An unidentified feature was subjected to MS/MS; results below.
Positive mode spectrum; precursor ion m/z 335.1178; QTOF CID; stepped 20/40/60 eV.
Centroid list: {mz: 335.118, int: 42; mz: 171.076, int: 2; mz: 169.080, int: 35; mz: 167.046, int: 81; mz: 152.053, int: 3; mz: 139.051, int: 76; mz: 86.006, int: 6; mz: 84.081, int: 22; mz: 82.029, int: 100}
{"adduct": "[M+H]+", "neutral_mass": "334.1100", "diagnostic_ions": "84.081 = tetrahydropyridinium (piperidine type)", "formula": "C15H18N4O3S", "name": "3-methyl-1-{2-oxo-2-[2-(1,3-thiazol-2-yl)piperidin-1-yl]ethyl}-1,2,3,4-tetrahydropyrimidine-2,4-dione", "smiles": "Cn1c(=O)ccn(CC(=O)N2CCCCC2c2nccs2)c1=O"}
